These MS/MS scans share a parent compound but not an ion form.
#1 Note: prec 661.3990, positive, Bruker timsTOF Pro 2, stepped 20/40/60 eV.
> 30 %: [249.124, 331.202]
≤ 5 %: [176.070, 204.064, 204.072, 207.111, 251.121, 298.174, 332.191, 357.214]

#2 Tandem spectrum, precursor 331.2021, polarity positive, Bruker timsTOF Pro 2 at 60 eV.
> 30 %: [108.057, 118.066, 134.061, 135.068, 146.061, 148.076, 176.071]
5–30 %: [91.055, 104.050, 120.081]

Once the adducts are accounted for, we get 330.1959 from 661.3990 as [2M+H]+; 330.1948 from 331.2021 as [M+H]+.
Q: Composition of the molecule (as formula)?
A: C19H26N2O3
Q: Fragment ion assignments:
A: from the [2M+H]+ precursor, 331.202 C19H27N2O3+, 249.124 C13H17N2O3+, 204.064 C11H10NO3+
Q: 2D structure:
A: CCN(C(=O)COc1ccc2c(c1)NC(=O)CC2)C1CCCCC1
Q: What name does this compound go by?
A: N-cyclohexyl-N-ethyl-2-[(2-oxo-1,2,3,4-tetrahydroquinolin-7-yl)oxy]acetamide
